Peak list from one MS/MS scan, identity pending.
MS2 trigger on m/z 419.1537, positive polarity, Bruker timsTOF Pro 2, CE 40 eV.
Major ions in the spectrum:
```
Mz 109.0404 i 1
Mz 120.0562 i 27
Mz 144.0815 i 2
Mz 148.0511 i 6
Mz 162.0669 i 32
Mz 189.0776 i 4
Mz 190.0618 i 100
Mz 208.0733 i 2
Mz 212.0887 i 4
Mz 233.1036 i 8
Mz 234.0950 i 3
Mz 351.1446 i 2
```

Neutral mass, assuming [M+H]+: 419.1537 - 1.0073 = 418.1464 Da.
formula_candidates=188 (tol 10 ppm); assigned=C20H20F2N4O4; error=+2.8 ppm; rdbe=12
So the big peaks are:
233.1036 C11H13N4O2+, loss of C9H8F2O2
212.0887 C11H12F2NO+, loss of C9H9N3O3
189.0776 C9H9N4O+, loss of C11H12F2O3
148.0511 C7H6N3O+, loss of C13H15F2NO3
120.0562 C6H6N3+, loss of C14H15F2NO4
The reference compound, C1C(c2cccc(OC(F)F)c2)OCCN1C(=O)c1nc(-c2cnn(C)c2)oc1C, has the formula C20H20F2N4O4.
